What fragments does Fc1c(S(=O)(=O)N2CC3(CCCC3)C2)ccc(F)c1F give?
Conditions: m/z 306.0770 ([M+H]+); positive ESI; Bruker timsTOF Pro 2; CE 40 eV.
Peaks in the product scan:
[81.014, 49];[93.071, 52];[95.086, 227] C7H11+;[119.011, 54];[131.011, 600] C6H2F3+;[147.006, 722];[159.017, 474];[194.973, 999] C6H2F3O2S+
